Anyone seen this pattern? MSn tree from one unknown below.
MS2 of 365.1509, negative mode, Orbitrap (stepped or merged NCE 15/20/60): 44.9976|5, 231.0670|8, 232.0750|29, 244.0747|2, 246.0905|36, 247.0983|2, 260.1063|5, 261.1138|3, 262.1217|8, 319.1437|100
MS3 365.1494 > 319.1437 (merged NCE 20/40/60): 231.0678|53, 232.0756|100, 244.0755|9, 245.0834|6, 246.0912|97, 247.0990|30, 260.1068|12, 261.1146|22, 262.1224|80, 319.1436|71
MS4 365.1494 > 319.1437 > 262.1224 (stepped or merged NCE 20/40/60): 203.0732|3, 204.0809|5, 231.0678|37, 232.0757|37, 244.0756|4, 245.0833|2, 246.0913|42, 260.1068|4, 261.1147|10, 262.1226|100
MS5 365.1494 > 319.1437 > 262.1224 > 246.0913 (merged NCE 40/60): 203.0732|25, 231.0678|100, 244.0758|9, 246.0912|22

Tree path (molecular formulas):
C21H21N2O4- -(CH2O2)-> C20H19N2O2- -(C2H3NO)-> C18H16NO- -(CH4)-> C17H12NO-
{"adduct": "[M+HCOO]-", "formula": "C20H20N2O2", "smiles": "COc1cccc(-c2[nH]c3ccccc3c2C2CCC(=O)N2C)c1"}
